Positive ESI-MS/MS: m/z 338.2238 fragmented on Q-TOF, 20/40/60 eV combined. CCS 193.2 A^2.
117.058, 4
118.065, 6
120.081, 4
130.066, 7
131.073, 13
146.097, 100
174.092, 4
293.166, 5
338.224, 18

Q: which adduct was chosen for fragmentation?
[M+H]+
What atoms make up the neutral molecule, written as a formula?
C21H27N3O
Can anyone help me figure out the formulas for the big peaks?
293.166 C19H21N2O+, 174.092 C11H12NO+, 146.097 C10H12N+, 131.073 C9H9N+, 130.066 C9H8N+, 120.081 C8H10N+, 118.065 C8H8N+, 117.058 C8H7N+
Putative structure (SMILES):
CN(C)CCc1ccc(NC(=O)C2CCN(C)c3ccccc32)cc1
